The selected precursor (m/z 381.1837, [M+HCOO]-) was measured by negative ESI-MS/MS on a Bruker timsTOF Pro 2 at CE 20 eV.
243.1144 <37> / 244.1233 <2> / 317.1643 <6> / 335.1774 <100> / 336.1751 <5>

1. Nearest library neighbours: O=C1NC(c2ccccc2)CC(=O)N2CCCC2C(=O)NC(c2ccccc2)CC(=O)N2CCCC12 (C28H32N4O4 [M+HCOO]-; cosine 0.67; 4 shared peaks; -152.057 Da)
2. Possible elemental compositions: C21H24N2O2 (+5.1 ppm), C16H22F2N6 (-5.7 ppm), C16H24F4N2O (+9.0 ppm), C15H26F6O (-9.8 ppm); 32 CHNOPSFCl formulas within 10 ppm
3. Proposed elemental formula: C21H24N2O2
4. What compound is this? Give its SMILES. C(c1ccccc1)C(O)CNC(=O)CCCc1c[nH]c2ccccc12
